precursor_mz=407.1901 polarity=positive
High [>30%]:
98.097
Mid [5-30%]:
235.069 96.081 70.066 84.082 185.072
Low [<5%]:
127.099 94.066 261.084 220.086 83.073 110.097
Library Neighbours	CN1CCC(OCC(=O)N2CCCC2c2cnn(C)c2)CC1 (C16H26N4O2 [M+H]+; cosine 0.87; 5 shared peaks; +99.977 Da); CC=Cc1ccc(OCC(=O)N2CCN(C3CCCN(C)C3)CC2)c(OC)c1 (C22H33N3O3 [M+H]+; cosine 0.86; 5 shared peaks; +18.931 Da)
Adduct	[M+H]+
Formula	C20H24F2N4O3
Diagnostic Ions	84.082 = tetrahydropyridinium (piperidine type)
Rdbe	10
Smiles	COCC(O)CN1CCC(Nc2c(C#N)cnc3ccc(OC(F)F)cc23)CC1
Instrument	Bruker timsTOF Pro 2
Collision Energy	60 eV
Ccs	200.5
